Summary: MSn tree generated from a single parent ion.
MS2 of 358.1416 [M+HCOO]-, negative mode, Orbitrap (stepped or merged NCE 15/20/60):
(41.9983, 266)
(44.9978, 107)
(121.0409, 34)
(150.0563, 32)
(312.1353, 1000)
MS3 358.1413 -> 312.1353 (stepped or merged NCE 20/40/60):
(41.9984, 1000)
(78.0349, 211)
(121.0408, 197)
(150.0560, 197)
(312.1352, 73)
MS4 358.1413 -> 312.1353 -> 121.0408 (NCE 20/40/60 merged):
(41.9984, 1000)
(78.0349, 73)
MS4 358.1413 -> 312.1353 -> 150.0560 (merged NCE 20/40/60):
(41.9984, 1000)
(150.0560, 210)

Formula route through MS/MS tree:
C18H20N3O5- -(CH2O2)-> C17H18N3O3- -(C11H13NO2)-> C6H5N2O-
C18H20N3O5- -(CH2O2)-> C17H18N3O3- -(C9H10N2O)-> C8H8NO2-
FORMULA: C17H19N3O3
SMILES: COc1cccc(C(=O)NCCCNC(=O)c2ccncc2)c1
